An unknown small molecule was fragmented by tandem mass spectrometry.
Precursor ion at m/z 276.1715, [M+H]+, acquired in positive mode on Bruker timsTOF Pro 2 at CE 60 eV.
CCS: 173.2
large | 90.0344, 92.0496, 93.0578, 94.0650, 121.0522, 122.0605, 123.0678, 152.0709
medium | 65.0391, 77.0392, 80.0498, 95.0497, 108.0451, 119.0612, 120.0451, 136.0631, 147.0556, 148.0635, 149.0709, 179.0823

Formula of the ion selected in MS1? C15H22N3O2+. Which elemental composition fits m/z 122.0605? C7H8NO+. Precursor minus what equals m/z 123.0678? C8H13N2O. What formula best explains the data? C15H21N3O2. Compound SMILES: COCc1cncc(C(=O)N2CC(N)C3(CCC3)C2)c1.
